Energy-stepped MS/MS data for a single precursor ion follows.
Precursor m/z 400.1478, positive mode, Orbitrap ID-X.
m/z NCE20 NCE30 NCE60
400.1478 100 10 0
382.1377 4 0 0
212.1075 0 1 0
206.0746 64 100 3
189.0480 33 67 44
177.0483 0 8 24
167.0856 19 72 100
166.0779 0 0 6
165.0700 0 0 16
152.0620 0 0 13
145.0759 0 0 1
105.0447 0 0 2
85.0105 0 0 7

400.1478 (C24H22N3OS+) dominates at low energy and 167.0856 (C13H11+) at high energy.
- Identify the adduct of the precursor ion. [M+H]+
- Assigned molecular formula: C24H21N3OS
- Any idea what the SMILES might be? O=C(NCCc1csc(-c2ccccn2)n1)C(c1ccccc1)c1ccccc1
